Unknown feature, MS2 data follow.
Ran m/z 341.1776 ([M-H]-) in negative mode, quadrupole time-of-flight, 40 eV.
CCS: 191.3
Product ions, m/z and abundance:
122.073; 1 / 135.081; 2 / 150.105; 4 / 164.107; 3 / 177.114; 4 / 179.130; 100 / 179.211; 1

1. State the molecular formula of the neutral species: C19H23FN4O
2. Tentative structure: CCc1nc(C2CCN(C(=O)C3CCc4cc(F)ccc43)CC2)n[nH]1
